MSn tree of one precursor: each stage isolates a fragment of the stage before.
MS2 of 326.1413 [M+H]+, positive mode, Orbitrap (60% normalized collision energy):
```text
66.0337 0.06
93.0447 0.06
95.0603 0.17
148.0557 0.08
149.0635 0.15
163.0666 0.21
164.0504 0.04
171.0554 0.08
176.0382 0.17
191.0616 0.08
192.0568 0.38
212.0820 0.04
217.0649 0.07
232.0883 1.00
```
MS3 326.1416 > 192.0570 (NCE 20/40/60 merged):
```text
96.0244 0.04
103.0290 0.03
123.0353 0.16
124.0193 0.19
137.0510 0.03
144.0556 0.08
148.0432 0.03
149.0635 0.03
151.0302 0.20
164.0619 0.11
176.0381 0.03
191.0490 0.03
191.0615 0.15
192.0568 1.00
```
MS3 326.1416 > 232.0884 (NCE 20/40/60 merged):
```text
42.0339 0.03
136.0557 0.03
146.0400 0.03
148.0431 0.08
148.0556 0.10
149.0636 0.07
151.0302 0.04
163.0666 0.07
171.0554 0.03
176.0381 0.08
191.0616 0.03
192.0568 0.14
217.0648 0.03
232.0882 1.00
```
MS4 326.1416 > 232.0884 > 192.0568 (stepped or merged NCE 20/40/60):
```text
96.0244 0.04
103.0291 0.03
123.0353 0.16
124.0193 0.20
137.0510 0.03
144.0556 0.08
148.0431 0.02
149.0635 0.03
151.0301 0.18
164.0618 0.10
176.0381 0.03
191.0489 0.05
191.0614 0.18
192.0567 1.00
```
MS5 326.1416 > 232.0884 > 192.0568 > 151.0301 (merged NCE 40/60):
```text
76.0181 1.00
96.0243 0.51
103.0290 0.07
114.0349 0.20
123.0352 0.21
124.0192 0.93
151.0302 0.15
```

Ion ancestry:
C17H17FN5O+ -(C5H6N2)-> C12H11FN3O+
{"formula": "C17H16FN5O", "smiles": "Cc1cc(C(=O)Nc2ccc(-n3nc(C)cc3C)c(F)c2)ncn1"}
